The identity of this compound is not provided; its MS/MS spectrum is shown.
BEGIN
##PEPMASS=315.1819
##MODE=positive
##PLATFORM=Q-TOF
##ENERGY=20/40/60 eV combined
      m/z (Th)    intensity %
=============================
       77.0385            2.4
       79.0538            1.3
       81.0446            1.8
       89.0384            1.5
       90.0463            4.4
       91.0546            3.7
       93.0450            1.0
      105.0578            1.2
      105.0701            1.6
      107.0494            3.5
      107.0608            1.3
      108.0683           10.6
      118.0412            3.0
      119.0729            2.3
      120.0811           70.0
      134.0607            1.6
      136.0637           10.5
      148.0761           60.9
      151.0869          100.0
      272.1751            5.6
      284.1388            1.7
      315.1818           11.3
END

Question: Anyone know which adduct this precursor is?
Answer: [M+H]+
Question: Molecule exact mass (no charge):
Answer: 314.1743
Question: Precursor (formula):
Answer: C17H23N4O2+
Question: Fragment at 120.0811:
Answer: C8H10N+
Question: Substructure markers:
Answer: 91.0546 = benzyl/tropylium, 77.0385 = phenyl
Question: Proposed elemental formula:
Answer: C17H22N4O2
Question: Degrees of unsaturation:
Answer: 9
Question: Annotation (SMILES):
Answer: CNC(=O)c1ccc(CNC(=O)c2cc(C(C)C)n(C)n2)cc1
